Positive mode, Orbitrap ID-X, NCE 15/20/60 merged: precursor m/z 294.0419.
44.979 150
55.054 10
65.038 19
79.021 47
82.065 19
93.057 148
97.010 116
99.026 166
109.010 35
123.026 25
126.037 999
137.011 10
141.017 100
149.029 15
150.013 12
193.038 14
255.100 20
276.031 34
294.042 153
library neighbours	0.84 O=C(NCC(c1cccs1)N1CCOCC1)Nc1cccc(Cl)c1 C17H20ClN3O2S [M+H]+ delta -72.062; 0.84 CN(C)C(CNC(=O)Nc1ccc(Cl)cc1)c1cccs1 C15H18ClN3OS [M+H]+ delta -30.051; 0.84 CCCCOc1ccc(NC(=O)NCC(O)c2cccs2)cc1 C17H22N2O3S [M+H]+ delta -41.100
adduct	[M+H-H2O]+
formula	C14H14FNO2S2
groups	amide, alcohol, thioether, benzene ring, thiophene, aryl fluoride
smiles	O=C(CSc1ccc(F)cc1)NCC(O)c1ccsc1
